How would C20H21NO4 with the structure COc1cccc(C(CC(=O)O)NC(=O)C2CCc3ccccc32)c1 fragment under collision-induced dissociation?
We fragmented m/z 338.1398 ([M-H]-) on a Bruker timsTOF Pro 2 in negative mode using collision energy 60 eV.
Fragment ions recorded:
* 103.056 1.00
* 118.042 0.49
* 133.065 0.47
* 92.027 0.18
* 117.033 0.14
* 131.050 0.13
* 119.050 0.12
* 117.041 0.10
* 120.041 0.08
* 194.083 0.06
* 115.056 0.05
* 105.071 0.05
* 107.050 0.02
* 119.059 0.02
* 140.048 0.02
